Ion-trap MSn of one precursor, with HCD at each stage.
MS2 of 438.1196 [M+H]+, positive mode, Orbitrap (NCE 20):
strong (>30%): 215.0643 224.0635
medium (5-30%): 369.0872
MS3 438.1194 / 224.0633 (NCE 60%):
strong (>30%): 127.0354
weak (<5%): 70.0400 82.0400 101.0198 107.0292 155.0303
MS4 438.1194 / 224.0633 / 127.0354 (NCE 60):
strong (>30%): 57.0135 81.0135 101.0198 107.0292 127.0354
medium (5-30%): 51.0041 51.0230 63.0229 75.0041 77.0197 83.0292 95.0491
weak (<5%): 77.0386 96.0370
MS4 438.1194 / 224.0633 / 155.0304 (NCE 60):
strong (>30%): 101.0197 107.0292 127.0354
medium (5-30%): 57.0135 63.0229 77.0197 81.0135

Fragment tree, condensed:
C22H18F2N5OS+, minus C12H10N2S gives C10H8F2N3O+, minus C3H3N3O gives C7H5F2+
C22H18F2N5OS+, minus C12H10N2S gives C10H8F2N3O+, minus C2H3N3 gives C8H5F2O+
1. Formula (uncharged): C22H17F2N5OS
2. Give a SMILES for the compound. c1cc(C#N)ccc1-c1csc(C(C)C(O)(Cn2cncn2)c2ccc(F)cc2F)n1
3. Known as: Ravuconazole
